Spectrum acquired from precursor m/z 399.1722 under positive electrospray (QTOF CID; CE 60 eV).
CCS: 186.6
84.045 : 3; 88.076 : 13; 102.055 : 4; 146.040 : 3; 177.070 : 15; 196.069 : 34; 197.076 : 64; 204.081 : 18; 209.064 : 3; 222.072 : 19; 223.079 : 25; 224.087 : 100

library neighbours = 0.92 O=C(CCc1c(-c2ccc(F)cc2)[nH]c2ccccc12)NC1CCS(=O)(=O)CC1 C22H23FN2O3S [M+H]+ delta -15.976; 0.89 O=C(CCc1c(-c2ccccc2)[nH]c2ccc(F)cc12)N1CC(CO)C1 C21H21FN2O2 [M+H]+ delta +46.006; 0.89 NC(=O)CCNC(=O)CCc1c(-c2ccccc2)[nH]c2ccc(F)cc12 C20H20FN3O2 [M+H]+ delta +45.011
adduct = [M+H]+
formula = C22H23FN2O4
smiles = COCC(C)(NC(=O)CCc1c(-c2ccc(F)cc2)[nH]c2ccccc12)C(=O)O
